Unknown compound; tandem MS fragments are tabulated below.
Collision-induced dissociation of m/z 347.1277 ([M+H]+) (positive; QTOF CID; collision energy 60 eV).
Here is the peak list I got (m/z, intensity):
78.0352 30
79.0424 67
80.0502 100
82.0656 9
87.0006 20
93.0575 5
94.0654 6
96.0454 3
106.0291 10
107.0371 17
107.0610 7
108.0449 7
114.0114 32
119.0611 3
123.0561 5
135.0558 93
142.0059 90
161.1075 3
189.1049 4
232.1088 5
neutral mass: 346.1197
precursor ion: C17H20ClN4O2+
fragments: 142.0059 C6H5ClNO+, 135.0558 C7H7N2O+, 80.0502 C5H6N+
formula: C17H19ClN4O2
rdbe: 10
groups: amide; pyridine; piperidine; aryl chloride
smiles: Cn1cc(Cl)cc1C(=O)NC1CCN(C(=O)c2ccncc2)CC1
